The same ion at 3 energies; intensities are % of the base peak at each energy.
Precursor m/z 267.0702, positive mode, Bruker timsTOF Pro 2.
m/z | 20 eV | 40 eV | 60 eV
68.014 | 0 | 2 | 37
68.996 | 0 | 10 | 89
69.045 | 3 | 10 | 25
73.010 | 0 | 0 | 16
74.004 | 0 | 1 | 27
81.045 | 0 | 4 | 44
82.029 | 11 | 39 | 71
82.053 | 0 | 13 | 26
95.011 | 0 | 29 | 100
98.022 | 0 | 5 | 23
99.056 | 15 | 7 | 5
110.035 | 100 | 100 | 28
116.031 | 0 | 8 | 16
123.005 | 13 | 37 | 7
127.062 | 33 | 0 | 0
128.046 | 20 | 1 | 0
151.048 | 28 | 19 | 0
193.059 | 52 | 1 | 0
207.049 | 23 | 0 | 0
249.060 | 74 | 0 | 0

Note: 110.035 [C4H4N3O+] is the top peak at low CE, replaced by 95.011 [C3H2F3+] once the energy is high.
{"adduct": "[M+H]+", "fragments": "249.060 C8H8F3N4O2+, 207.049 C6H6F3N4O+, 123.005 C4H2F3O+, 110.035 C4H4N3O+, 98.022 C2H3F3N+, 95.011 C3H2F3+, 68.996 C3HO2+", "formula": "C8H9F3N4O3", "smiles": "n1(C)cc(C(=O)NC(CC(=O)O)C(F)(F)F)nn1", "name": "4,4,4-trifluoro-3-[(1-methyl-1H-1,2,3-triazol-4-yl)formamido]butanoic acid"}
